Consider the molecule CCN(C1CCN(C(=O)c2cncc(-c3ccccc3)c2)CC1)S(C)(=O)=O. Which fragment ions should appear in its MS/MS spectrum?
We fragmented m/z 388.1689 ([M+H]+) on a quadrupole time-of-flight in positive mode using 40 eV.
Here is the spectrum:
30-100%:
182.0609 / 225.1028
5-30%:
84.0814 / 154.0659 / 169.0892 / 184.0762 / 209.1074 / 210.1156 / 211.1224 / 238.1104 / 265.1340 / 294.1603 / 388.1694
0-5%:
183.1047 / 251.1181 / 280.1451
Collision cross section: 196.1
